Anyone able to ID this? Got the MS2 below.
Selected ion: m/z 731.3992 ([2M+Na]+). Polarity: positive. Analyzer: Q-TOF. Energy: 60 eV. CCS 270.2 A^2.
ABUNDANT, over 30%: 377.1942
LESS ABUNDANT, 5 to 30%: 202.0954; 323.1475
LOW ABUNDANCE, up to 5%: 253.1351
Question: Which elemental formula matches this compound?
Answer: C20H26N4O2
Question: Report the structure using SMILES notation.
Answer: CCc1[nH]ccc1C(=O)N1CC2CCCC2(c2nc(CC3CC3)no2)C1
